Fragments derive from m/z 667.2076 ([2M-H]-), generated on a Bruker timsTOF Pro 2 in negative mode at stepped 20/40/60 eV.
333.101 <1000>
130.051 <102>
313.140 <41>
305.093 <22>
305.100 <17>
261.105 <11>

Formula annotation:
C15H15FN4O4
Structural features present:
carboxylic acid, amide, benzene ring, morpholine, aryl fluoride
Molecular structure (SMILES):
O=C(O)C1CN(C(=O)c2cn(Cc3cccc(F)c3)nn2)CCO1
